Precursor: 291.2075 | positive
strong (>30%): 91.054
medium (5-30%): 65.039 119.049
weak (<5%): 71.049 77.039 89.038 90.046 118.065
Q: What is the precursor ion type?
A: [M+H]+
Q: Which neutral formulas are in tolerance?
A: C17H26N2O2 (+2.7 ppm), C15H31O3P (-3.0 ppm), C12H27ClN6 (+5.7 ppm); 9 CHNOPSFCl formulas within 10 ppm
Q: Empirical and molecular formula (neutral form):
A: C17H26N2O2
Q: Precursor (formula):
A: C17H27N2O2+
Q: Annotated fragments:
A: 119.049 C8H7O+, 91.054 C7H7+, 65.039 C5H5+
Q: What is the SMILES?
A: CCC(NCc1cccc(C(=O)N(C)C)c1)C1CCCO1
Q: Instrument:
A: Bruker timsTOF Pro 2
Q: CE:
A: 60 eV
Q: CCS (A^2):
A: 174.7
